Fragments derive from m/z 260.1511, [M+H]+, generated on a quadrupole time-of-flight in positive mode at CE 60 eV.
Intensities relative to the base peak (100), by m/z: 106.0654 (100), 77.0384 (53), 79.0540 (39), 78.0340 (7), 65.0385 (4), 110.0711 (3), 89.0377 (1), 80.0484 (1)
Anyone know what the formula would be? C13H17N5O
Notes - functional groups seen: urea, pyridine, pyrazole
Structure, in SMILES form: CCn1cc(NC(=O)NCc2ncccc2C)cn1
